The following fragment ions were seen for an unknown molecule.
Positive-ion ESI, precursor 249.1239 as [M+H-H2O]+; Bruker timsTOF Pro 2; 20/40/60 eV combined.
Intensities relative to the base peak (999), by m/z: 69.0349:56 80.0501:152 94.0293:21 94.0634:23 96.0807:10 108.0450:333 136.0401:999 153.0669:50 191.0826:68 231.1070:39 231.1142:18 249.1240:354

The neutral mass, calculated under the [M+H-H2O]+ assumption, is 249.1239 + 17.0033 = 266.1272 Da.
My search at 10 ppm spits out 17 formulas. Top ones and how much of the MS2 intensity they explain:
C13H18N2O4 +2.0 ppm, 93%
C10H19FN2O5 -2.3 ppm, 9%
C8H19ClN6O2 +5.2 ppm, 11%
C7H19N6O3P +5.9 ppm, 35%
C11H15FN6O -7.3 ppm, 9%
On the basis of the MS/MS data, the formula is C13H18N2O4 (+2.0 ppm; 6 rings and double bonds).
Explaining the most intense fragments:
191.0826 C10H11N2O2+, loss of C3H6O
153.0669 C7H9N2O2+, loss of C6H8O
136.0401 C7H6NO2+, loss of C6H11NO
108.0450 C6H6NO+, loss of C7H11NO2
80.0501 C5H6N+, loss of C8H11NO3
69.0349 C4H5O+, loss of C9H12N2O2
Proposed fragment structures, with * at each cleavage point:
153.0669 *N(*)C(=O)c1ncoc1C1CC1
136.0401 *C(=O)c1ncoc1C1CC1
108.0450 *c1ncoc1C1CC1
69.0349 *CC(*)(C)CO
In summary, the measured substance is CC1(CO)CC(O)CN1C(=O)c1ncoc1C1CC1, of composition C13H18N2O4.
